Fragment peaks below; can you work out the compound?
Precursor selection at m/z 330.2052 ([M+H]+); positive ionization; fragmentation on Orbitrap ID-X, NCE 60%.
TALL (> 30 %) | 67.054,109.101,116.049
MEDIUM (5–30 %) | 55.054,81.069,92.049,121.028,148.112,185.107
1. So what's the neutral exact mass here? 329.1991
2. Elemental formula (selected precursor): C20H28NO3+
3. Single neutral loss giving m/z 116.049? C12H22O3
4. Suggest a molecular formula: C20H27NO3
5. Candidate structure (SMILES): CCCCc1ccc(NC(=O)C23CCC(C)(C(=O)O2)C3(C)C)cc1
